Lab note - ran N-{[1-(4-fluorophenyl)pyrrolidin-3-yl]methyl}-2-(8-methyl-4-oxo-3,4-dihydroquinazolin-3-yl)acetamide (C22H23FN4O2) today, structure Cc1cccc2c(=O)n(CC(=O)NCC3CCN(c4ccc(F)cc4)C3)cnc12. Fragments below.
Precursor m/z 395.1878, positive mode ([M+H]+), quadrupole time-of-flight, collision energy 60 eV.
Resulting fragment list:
1) 89.039|3 (C7H5+)
2) 116.050|18 (C8H6N+)
3) 122.041|3 (C7H5FN+)
4) 124.056|3 (C7H7FN+)
5) 132.045|3
6) 143.061|100
7) 144.045|50 (C9H6NO+)
8) 146.060|5
9) 161.070|4 (C9H9N2O+)
10) 173.071|52 (C10H9N2O+)
11) 176.087|4 (C11H11FN+)
12) 178.103|3 (C11H13FN+)
Ion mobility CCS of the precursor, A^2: 184.9
